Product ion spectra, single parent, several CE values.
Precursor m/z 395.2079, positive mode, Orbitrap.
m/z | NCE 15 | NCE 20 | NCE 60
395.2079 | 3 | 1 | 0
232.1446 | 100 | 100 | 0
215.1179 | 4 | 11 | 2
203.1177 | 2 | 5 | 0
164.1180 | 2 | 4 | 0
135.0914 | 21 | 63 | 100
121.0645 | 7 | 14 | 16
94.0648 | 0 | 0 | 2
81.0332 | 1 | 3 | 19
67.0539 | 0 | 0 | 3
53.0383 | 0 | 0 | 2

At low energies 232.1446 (C13H18N3O+) dominates the spectrum; 135.0914 (C8H11N2+) does so at high energies.
{"adduct": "[M+H]+", "fragments": "232.1446 C13H18N3O+, 215.1179 C13H15N2O+, 135.0914 C8H11N2+, 121.0645 C8H9O+, 81.0332 C5H5O+", "formula": "C22H26N4O3", "smiles": "COc1ccc(CNC(=O)N(Cc2ccco2)Cc2nn(C)c3c2CCC3)cc1"}
